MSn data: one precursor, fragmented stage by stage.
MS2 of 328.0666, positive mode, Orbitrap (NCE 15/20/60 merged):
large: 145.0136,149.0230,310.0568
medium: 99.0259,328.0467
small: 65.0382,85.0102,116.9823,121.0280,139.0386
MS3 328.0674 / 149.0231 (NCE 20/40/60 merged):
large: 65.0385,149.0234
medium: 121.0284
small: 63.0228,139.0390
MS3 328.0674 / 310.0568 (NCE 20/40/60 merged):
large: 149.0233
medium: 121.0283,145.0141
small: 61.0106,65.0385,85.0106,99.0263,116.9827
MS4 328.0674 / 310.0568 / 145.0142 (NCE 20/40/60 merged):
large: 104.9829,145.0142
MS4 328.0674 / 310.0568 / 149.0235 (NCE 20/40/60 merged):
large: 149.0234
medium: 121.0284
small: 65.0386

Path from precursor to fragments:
C14H18NO4S2+, minus C6H13NOS2 gives C8H5O3+
C14H18NO4S2+, minus H2O gives C14H16NO3S2+, minus C8H7NO3 gives C6H9S2+
C14H18NO4S2+, minus H2O gives C14H16NO3S2+, minus C6H11NS2 gives C8H5O3+
Ion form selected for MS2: [M+H]+. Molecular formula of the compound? C14H17NO4S2. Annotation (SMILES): O=C(NCC1(O)CSCCSC1)c1ccc2c(c1)OCO2.
